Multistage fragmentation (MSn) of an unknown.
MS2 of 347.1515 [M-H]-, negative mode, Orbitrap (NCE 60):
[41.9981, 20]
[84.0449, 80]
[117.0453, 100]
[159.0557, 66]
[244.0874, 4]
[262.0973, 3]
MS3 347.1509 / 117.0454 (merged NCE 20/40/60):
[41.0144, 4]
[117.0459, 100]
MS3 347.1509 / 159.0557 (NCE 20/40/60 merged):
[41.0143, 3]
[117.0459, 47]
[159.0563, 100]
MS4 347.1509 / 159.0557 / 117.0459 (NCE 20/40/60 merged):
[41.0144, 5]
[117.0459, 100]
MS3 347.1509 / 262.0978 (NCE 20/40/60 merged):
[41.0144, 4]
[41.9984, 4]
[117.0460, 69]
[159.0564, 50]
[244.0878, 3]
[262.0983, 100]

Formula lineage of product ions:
C20H19N4O2-, minus C13H14N2O2 gives C7H5N2-
C20H19N4O2-, minus C11H12N2O gives C9H7N2O-, minus C2H2O gives C7H5N2-
C20H19N4O2-, minus C4H7NO gives C16H12N3O-
Neutral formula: C20H20N4O2
Structure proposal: c1n[nH]c2c(C(=O)NC(CN3CCCC3=O)c3ccccc3)cccc12
Identity: N-[2-(2-oxopyrrolidin-1-yl)-1-phenylethyl]-1H-indazole-7-carboxamide
